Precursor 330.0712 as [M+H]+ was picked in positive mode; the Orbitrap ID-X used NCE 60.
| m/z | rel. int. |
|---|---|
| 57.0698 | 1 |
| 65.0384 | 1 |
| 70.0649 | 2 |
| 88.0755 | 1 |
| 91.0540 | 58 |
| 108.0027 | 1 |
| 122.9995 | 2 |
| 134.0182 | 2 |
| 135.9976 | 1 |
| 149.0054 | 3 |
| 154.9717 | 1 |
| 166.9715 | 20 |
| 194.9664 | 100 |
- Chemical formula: C18H16ClNOS
- Connectivity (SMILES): O=C(NCCCc1ccccc1)c1sc2ccccc2c1Cl
